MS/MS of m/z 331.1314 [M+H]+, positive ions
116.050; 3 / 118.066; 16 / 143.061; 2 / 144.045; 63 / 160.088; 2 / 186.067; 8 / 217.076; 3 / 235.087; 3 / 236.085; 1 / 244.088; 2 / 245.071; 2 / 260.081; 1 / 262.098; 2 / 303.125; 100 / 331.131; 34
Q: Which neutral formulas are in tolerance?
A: C11H20F2N2O7 (+0.8 ppm), C18H14N6O (+3.7 ppm), C11H24Cl2N4O3 (+4.8 ppm); 60 CHNOPSFCl formulas within 10 ppm
Q: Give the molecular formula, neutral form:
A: C18H14N6O
Q: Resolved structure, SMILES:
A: O=C(Nc1cccc(-n2cccn2)c1)c1cccc(-n2ccnn2)c1
Q: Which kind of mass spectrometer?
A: Bruker timsTOF Pro 2
Q: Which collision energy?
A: 20 eV
Q: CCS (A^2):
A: 169.7
